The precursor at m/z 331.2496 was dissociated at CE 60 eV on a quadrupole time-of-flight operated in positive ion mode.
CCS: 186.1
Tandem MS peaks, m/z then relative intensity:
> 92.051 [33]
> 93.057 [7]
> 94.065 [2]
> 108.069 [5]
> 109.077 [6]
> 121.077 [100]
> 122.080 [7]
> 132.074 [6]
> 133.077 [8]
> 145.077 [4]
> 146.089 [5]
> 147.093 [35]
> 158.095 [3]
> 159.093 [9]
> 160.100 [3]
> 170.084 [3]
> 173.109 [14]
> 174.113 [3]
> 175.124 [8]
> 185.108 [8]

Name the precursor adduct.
[M+H]+
Identify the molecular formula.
C19H30N4O
Assigned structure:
Cc1ccc(N2CCC(C(=O)N3CCC(CN(C)C)C3)CC2)nc1
Identify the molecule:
dimethyl({1-[1-(5-methylpyridin-2-yl)piperidine-4-carbonyl]pyrrolidin-3-yl}methyl)amine
